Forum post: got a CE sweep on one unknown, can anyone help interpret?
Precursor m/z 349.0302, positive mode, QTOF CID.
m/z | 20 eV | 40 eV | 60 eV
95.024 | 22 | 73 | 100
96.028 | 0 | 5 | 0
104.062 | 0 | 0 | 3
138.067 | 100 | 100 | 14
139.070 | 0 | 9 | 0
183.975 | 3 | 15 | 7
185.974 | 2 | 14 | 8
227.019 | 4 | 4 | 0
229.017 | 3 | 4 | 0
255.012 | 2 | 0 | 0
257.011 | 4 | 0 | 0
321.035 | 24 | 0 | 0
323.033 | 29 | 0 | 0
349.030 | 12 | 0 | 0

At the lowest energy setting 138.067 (C6H8N3O+) is the base peak; at the highest, 95.024 (C4H3N2O+) is.
Determine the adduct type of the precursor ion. [M+H]+
Deduce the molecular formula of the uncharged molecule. C14H13BrN4O2
Assigned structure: c1(C2C(=O)NCCN2C(=O)c2cn[nH]c2)ccccc1Br
